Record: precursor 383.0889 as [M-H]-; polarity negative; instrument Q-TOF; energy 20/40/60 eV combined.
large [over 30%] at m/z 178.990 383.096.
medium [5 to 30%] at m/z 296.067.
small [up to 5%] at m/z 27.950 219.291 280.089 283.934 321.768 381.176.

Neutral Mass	384.0965
Formula	C17H16ClF3N4O
Rdbe	10
Smiles	C(=O)(NCc1nnc(C2CC2)n1C1CC1)c1ccc(Cl)c(C(F)(F)F)c1
Name	4-chloro-N-[(4,5-dicyclopropyl-4H-1,2,4-triazol-3-yl)methyl]-3-(trifluoromethyl)benzamide
